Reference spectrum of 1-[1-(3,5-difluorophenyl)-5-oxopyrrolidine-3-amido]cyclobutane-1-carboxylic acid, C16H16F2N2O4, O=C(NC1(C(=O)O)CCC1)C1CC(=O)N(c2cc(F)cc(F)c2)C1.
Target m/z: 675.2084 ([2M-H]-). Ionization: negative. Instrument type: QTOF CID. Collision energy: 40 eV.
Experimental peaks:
164.0721,20 C9H10NO2-; 196.0604,19 C9H10NO4-; 208.0612,69 C10H10NO4-; 337.1005,100 C16H15F2N2O4-
CCS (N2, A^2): 255.3
